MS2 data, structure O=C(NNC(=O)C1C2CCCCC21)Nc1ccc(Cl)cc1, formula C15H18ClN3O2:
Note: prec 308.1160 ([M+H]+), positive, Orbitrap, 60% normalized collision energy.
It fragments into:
95.086	100
55.018	87
67.054	61
79.054	49
81.070	48
123.081	42
81.034	33
55.054	14
53.039	13
93.070	13
105.070	7
155.118	6
